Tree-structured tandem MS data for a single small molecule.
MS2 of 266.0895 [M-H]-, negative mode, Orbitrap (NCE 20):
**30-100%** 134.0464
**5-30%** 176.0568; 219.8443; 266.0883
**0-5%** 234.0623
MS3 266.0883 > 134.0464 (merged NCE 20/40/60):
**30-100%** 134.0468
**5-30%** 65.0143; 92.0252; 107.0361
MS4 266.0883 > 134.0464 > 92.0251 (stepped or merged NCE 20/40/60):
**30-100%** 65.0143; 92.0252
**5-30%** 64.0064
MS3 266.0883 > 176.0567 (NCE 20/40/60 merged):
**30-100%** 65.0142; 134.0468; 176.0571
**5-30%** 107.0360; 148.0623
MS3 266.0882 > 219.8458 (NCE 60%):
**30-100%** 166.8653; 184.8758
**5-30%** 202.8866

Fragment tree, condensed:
C10H12N5O4- -(C3H6O3)-> C7H6N5O-
- MolecularFormula: C10H13N5O4
- What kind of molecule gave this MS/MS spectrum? Nucleosides, nucleotides, and analogues > Purine nucleosides
- NP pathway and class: Carbohydrates / Nucleosides / Purine nucleos(t)ides
- Give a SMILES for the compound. Nc1ncnc2c1ncn2C1OC(CO)C(O)C1O
